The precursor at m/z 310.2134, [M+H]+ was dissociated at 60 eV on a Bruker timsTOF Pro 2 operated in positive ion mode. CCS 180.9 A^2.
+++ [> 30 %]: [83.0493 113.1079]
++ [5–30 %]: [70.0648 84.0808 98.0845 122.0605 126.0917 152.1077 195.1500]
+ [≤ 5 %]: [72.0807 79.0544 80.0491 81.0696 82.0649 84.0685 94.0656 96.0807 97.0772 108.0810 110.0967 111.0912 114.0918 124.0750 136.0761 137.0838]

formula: C16H27N3O3
smiles: CC1CC1C(=O)N1CCN(C(C)C(=O)N2CCOCC2)CC1
name: 2-[4-(2-methylcyclopropanecarbonyl)piperazin-1-yl]-1-(morpholin-4-yl)propan-1-one
